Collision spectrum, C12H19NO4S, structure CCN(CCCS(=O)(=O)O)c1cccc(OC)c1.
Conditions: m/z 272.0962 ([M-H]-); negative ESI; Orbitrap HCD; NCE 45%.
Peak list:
79.9569/100 | 80.9647/11 | 93.9726/7 | 150.0920/5 | 272.0955/10
